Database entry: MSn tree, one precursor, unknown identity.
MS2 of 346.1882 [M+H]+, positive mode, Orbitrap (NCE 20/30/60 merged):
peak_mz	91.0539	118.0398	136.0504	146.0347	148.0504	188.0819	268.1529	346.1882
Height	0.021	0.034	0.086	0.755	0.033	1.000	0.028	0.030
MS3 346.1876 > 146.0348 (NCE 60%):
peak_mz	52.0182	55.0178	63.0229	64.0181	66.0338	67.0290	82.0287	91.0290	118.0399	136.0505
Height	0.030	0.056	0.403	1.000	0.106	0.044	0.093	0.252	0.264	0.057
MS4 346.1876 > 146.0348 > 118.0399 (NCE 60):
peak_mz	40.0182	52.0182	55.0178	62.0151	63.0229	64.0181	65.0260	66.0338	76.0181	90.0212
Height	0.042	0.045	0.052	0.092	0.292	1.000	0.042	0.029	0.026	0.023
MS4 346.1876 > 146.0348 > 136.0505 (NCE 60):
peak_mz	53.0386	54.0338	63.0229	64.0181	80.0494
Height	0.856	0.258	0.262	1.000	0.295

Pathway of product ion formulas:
C17H24N5O3+ -(C10H20N2O2)-> C7H4N3O+ -(CO)-> C6H4N3+
Formula: C17H23N5O3
Smiles: COCC(=O)N1CCN(C(=O)c2cnc3c(cnn3C(C)C)c2)CC1
